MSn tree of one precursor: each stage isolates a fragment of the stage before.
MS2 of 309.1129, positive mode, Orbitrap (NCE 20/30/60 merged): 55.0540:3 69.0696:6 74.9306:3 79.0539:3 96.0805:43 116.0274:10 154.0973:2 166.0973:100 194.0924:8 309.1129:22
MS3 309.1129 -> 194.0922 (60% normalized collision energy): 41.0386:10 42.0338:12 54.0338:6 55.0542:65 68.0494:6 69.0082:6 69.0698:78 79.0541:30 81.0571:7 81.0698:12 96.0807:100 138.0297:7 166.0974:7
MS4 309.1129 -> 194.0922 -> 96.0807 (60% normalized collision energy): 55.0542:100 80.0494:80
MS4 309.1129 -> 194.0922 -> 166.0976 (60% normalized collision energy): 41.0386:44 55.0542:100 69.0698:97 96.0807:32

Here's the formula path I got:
C12H17N6O2S+ -(C3H5N3S)-> C9H12N3O2+ -(CO)-> C8H12N3O+
Adduct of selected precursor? [M+H]+
Neutral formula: C12H16N6O2S
Structure, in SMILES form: Cc1nnc(NC(=O)Cn2nc3n(c2=O)CCCCC3)s1
